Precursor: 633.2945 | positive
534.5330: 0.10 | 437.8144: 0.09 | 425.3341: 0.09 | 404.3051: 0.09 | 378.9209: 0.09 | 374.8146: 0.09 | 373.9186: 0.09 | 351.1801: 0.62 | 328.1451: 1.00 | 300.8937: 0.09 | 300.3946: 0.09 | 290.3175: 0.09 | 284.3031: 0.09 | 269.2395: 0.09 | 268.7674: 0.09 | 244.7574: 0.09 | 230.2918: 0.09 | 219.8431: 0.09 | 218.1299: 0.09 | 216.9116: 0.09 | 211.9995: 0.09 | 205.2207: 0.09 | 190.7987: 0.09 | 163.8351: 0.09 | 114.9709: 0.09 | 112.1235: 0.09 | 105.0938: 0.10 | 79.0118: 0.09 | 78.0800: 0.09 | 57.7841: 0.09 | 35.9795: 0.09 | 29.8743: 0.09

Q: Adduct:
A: [2M+Na]+
Q: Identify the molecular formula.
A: C19H19N3O
Q: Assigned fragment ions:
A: 218.1299 C12H16N3O+
Q: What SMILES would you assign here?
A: Cc1ccc2c(c1)N(C(=O)Cc1cn3cccc(C)c3n1)CC2
Q: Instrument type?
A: Bruker timsTOF Pro 2
Q: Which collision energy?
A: 20 eV
Q: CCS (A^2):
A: 244.5
